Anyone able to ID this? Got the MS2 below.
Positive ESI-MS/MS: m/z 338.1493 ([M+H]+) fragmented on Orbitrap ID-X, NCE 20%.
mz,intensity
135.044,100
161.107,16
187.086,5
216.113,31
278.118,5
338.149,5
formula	C19H19N3O3
smiles	CCn1cc(NC(=O)NCc2ccc3c(c2)OCO3)c2ccccc21
